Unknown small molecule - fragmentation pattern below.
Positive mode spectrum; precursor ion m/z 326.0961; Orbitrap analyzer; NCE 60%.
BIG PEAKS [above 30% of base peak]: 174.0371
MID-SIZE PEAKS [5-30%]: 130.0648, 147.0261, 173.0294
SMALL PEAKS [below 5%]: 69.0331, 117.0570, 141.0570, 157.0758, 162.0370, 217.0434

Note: [M+H]+ assumed; M = 326.0961 - 1.0073 = 325.0888 Da.
formula_candidates=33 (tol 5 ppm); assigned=C17H15N3O2S; error=+1.0 ppm; rdbe=12
Annotated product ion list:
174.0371 C10H8NS+, loss of C7H8N2O2
173.0294 C10H7NS+, loss of C7H9N2O2
Portions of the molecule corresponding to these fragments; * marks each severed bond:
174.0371 *Cc1cccnc1-c1cccs1
173.0294 *Cc1cccnc1-c1cccs1
What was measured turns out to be O=C(NCc1cccnc1-c1cccs1)c1cc(C2CC2)on1, i.e. C17H15N3O2S.
